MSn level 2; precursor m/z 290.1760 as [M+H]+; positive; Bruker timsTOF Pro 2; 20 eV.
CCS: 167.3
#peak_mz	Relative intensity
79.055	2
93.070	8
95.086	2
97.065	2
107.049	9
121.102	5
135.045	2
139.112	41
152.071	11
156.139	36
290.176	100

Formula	C17H23NO3
Name	N-{8,8-dimethyl-2-oxabicyclo[4.2.0]octan-7-yl}-2-(2-hydroxyphenyl)acetamide
Smiles	CC1(C)C(NC(=O)Cc2ccccc2O)C2CCCOC21
